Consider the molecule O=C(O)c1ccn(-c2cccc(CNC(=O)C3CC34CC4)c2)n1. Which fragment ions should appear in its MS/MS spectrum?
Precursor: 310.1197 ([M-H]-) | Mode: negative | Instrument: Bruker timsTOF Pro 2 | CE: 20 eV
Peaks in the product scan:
BIG PEAKS, over 30%: [266.130]
MID-SIZE PEAKS, 5 to 30%: [156.071 / 198.068]
SMALL PEAKS, up to 5%: [226.096]
